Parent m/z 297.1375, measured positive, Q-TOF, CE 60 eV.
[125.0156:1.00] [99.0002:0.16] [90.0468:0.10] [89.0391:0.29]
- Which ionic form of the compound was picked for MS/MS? [M+H]+
- Which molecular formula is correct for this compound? C15H21ClN2O2
- Major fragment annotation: 125.0156 C7H6Cl+; 90.0468 C7H6+; 89.0391 C7H5+
- Indicative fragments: 125.0156 = chlorobenzyl
- Structural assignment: C(OCC(=O)N1CC(C)NC(C)C1)c1ccccc1Cl
- Name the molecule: 2-[(2-chlorophenyl)methoxy]-1-(3,5-dimethylpiperazin-1-yl)ethan-1-one
